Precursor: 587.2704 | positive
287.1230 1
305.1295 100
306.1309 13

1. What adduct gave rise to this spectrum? [2M+Na]+
2. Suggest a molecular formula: C14H22N2O2S
3. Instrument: Bruker timsTOF Pro 2
4. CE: 60 eV
5. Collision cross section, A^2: 245.1
